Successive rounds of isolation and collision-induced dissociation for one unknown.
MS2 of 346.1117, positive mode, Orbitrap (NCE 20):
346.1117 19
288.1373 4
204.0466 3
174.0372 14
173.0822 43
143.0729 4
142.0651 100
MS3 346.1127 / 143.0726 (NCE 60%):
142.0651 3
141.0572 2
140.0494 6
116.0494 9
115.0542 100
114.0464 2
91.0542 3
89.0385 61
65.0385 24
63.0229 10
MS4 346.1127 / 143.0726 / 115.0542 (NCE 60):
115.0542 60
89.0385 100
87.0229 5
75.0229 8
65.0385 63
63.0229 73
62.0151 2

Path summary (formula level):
C19H16N5S+, minus C9H7N4S gives C10H9N+, minus CH2N gives C9H7+
- Ion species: [M+H]+
- Provide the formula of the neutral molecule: C19H15N5S
- Proposed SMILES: Cn1c2ccccc2n2c(SCc3cnc4ccccc4c3)nnc12
